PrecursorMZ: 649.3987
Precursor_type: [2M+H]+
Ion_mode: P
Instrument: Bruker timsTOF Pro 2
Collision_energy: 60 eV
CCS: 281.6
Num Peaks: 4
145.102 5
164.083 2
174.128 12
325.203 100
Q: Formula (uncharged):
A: C19H24N4O
Q: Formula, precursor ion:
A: C38H49N8O2+
Q: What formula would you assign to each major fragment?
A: 325.203 C19H25N4O+, 174.128 C12H16N+, 145.102 C11H13+
Q: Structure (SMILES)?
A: Cc1nnc2n1CC(C(=O)N1CC(C)CC1c1ccccc1)CC2
Q: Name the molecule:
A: 4-methyl-1-{3-methyl-5H,6H,7H,8H-[1,2,4]triazolo[4,3-a]pyridine-6-carbonyl}-2-phenylpyrrolidine
